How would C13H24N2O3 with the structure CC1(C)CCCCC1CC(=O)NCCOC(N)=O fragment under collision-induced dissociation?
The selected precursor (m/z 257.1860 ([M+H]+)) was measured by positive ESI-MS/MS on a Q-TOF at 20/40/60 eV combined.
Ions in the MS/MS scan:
m/z 196.170, 1.00 "C12H22NO+"; 86.060, 0.11 "C4H8NO+"; 69.070, 0.11 "C5H9+"; 111.117, 0.05 "C8H15+"; 105.066, 0.03 "C3H9N2O2+"
Collision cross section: 162.9
